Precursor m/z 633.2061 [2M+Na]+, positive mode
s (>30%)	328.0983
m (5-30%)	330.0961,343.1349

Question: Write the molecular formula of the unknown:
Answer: C16H19NO3S
Question: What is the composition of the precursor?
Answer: C32H38N2NaO6S2+
Question: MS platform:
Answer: Bruker timsTOF Pro 2
Question: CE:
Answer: stepped 20/40/60 eV
Question: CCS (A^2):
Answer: 244.4
